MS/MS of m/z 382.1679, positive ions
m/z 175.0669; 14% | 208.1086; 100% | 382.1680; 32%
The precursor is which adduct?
[M+H]+
Which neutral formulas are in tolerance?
C11H23N7O8 (-0.5 ppm), C20H20FN5O2 (+1.4 ppm), C12H27N7O3S2 (-2.8 ppm), C13H25FN5O5P (+7.6 ppm); 81 CHNOPSFCl formulas within 10 ppm
Formula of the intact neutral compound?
C20H20FN5O2
Identify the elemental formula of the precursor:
C20H21FN5O2+
2D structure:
N1(c2ccnc(C(=O)NC(c3ccc(F)cc3)c3ncc[nH]3)c2)CCOCC1
Identify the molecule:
N-[(4-fluorophenyl)(1H-imidazol-2-yl)methyl]-4-(morpholin-4-yl)pyridine-2-carboxamide
Which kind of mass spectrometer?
Bruker timsTOF Pro 2
Which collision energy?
20 eV
Collision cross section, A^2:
199.0
